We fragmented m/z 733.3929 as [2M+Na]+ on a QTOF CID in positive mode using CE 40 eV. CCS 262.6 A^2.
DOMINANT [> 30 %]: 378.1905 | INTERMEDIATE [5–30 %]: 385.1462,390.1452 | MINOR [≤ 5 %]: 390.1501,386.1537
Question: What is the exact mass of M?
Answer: 355.2008
Question: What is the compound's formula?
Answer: C19H25N5O2
